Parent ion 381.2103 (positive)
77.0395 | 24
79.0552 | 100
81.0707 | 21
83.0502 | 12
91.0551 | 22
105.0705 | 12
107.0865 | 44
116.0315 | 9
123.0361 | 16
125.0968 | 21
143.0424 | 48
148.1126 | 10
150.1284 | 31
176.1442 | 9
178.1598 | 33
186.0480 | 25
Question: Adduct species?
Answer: [M+H]+
Question: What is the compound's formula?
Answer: C19H26F2N4O2
Question: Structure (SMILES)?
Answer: CC1(C)CN(C(=O)NCc2nccc(C(F)F)n2)CC2(CC3CCC2C3)O1
Question: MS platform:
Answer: Bruker timsTOF Pro 2
Question: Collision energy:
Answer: 60 eV
Question: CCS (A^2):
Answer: 192.0
